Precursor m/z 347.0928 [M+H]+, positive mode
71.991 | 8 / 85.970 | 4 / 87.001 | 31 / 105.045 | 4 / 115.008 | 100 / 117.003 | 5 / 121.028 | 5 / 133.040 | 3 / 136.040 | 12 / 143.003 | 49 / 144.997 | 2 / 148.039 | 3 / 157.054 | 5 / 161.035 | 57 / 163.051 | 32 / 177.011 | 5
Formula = C14H14N6O3S
Fragments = 163.051 C8H7N2O2+; 161.035 C8H5N2O2+; 157.054 C5H9N4S+; 115.008 C2H3N4S+; 87.001 C2H3N2S+
Groups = thioether, benzene ring
Smiles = CC(C)n1nnnc1SCc1nc(-c2ccc3c(c2)OCO3)no1
Instrument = Bruker timsTOF Pro 2
Collision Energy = 40 eV
Ccs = 179.7
